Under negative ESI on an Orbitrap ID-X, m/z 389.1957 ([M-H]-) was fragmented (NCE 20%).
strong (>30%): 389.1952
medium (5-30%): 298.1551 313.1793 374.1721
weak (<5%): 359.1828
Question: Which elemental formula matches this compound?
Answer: C22H30O6
Question: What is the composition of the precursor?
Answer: C22H29O6-
Question: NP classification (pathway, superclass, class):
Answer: Terpenoids; Diterpenoids; Abietane diterpenoids
Question: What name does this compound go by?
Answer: 11,12-Dihydroxy-7,14-dimethoxy-8,11,13-abietatrien-20,6-olide
Question: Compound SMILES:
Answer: COc1c(C(C)C)c(O)c(O)c2c1C(OC)C1OC(=O)C23CCCC(C)(C)C13
Question: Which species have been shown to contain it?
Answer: Salvia rosmarinus, Salvia officinalis
